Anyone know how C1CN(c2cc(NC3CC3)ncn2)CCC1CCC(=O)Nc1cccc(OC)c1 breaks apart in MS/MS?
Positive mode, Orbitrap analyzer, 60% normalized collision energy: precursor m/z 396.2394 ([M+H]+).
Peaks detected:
57.0448 30
105.0701 19 C8H9+
107.0608 24
124.0760 39 C7H10NO+
151.0986 40 C7H11N4+
163.0985 87 C8H11N4+
177.1146 19 C9H13N4+
189.1145 31 C10H13N4+
217.1463 21 C14H19NO+
227.1302 26 C13H15N4+
245.1407 24 C13H17N4O+
255.1610 29 C15H19N4+
273.1731 100 C15H21N4O+
366.1929 18 C20H24N5O2+
